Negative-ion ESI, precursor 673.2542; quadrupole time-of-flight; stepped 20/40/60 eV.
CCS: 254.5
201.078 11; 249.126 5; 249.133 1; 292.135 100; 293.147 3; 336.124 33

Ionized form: [2M-H]-. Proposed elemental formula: C20H19NO4. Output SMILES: Cc1c(C)ccc2c(CC(=O)NC(C(=O)O)c3ccccc3)coc12.
